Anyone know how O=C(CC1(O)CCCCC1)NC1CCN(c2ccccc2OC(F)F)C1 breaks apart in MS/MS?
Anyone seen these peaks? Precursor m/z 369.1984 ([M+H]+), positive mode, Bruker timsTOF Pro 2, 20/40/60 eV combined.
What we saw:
  mz 95.086 height 204 label C7H11+
  mz 144.082 height 32
  mz 152.052 height 39
  mz 160.077 height 35
  mz 161.074 height 38
  mz 162.092 height 25
  mz 170.061 height 22
  mz 172.077 height 288
  mz 189.103 height 47
  mz 192.083 height 40
  mz 192.139 height 50
  mz 209.109 height 59
  mz 212.089 height 357 label C11H12F2NO+
  mz 229.116 height 117 label C11H15F2N2O+
  mz 235.088 height 48
  mz 255.095 height 29 label C12H13F2N2O2+
  mz 311.176 height 30
  mz 351.189 height 999 label C19H25F2N2O2+
  mz 369.199 height 716 label C19H27F2N2O3+
